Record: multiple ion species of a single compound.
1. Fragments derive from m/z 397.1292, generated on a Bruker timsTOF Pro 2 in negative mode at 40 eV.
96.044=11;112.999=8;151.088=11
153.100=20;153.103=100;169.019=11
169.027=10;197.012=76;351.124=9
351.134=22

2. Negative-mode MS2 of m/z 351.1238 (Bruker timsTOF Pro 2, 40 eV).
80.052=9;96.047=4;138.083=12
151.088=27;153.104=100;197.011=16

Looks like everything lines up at 352.1310 from 397.1292 as [M+HCOO]-, 352.1311 from 351.1238 as [M-H]- neutral.
1. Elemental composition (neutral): C16H21ClN4O3
2. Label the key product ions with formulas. from the [M-H]- precursor, 197.011 C8H6ClN2O2-; 153.104 C8H13N2O-; 151.088 C8H11N2O-; 96.047 C5H6NO-; 80.052 C5H6N-
3. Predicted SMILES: COc1ncc(CNC(=O)N2CCCC3C(=O)N(C)CC32)cc1Cl
